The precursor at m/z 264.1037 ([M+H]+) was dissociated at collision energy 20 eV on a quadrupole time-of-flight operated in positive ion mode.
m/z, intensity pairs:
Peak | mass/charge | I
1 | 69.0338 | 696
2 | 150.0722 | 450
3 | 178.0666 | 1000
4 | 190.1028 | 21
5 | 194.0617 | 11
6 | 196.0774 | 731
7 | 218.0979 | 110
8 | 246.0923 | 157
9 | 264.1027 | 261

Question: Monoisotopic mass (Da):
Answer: 263.0958
Question: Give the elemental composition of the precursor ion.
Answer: C14H15FNO3+
Question: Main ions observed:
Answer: 246.0923 C14H13FNO2+, 196.0774 C10H11FNO2+, 178.0666 C10H9FNO+, 150.0722 C9H9FN+, 69.0338 C4H5O+
Question: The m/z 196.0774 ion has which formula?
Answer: C10H11FNO2+
Question: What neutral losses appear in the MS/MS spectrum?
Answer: H2O (water) to 246.0923
Question: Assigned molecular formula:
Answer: C14H14FNO3
Question: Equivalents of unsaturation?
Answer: 8
Question: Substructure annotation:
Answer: carboxylic acid; amide; benzene ring; aryl fluoride
Question: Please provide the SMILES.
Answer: C1(C(=O)N2CC(C(=O)O)Cc3cc(F)ccc32)CC1
